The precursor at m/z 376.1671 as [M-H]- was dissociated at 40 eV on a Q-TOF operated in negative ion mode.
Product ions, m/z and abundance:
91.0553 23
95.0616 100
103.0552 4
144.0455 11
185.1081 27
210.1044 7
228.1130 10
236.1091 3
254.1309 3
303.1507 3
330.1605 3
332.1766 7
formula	C22H23N3O3
smiles	c1ccccc1CC(NC(=O)c1cccc(Cn2nc(C)cc2C)c1)C(=O)O
name	2-({3-[(3,5-dimethyl-1H-pyrazol-1-yl)methyl]phenyl}formamido)-3-phenylpropanoic acid
